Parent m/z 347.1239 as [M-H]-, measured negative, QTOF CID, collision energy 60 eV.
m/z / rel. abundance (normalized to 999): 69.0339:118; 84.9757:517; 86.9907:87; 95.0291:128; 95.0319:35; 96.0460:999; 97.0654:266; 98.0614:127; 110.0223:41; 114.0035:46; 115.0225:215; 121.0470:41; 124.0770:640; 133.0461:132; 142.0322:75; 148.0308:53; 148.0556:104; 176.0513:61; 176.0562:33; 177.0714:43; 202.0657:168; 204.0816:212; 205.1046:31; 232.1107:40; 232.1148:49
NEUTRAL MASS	348.1308
PRECURSOR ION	C18H20FN2O2S-
FRAGMENTS	124.0770 C7H10NO-, 115.0225 C5H7OS-, 97.0654 C6H9O-, 96.0460 C5H6NO-, 84.9757 C3HOS-
FORMULA	C18H21FN2O2S
RDBE	9
GROUPS	amide, thioether, benzene ring, aryl fluoride
SMILES	O=C(NC1CC1c1ccc(F)cc1)C1CSCN1C(=O)C1CCC1
